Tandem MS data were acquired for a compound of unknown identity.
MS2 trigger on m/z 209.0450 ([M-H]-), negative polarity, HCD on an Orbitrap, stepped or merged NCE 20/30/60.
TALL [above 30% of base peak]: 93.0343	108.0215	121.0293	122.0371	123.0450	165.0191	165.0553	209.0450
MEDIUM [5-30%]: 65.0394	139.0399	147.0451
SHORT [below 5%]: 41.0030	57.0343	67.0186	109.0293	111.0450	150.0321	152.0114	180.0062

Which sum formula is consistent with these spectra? C10H10O5
Enter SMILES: Oc1ccc(O)c2c1C(=O)OC(C)C2O
Detected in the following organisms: Paraconiothyrium sporulosum
